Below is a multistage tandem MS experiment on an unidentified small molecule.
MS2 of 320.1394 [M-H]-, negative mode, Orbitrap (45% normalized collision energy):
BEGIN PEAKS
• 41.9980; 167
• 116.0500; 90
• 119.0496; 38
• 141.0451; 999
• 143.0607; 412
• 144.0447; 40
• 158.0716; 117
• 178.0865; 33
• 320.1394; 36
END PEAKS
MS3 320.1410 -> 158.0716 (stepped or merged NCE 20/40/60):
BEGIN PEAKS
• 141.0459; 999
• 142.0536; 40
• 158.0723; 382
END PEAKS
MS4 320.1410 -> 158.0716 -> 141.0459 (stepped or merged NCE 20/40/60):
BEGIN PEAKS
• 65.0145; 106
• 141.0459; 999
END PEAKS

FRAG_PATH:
C19H18N3O2- -(C10H10O2)-> C9H8N3- -(H3N)-> C9H5N2-
FORMULA	C19H19N3O2
SMILES	COc1ccc(CCC(=O)NN=Cc2c[nH]c3ccccc23)cc1
